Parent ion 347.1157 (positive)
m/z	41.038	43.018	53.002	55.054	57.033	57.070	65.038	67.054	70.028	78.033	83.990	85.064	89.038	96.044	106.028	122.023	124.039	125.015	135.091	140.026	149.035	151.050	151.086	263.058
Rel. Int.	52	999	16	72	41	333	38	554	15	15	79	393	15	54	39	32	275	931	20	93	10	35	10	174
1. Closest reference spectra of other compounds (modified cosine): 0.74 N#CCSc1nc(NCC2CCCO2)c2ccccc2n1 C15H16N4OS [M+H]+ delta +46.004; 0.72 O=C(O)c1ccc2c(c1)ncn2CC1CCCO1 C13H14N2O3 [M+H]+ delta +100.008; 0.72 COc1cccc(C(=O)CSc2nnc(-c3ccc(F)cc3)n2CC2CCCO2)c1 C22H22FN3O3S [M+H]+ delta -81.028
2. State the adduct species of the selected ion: [M+H]+
3. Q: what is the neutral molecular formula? C18H19ClN2O3
4. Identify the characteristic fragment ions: 125.015 = chlorobenzyl; 57.070 = butyl cation
5. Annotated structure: O=C(NCc1ccc(Cl)cc1)c1ccc(OCC2CCCO2)nc1
6. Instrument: Orbitrap ID-X
7. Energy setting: NCE 60%
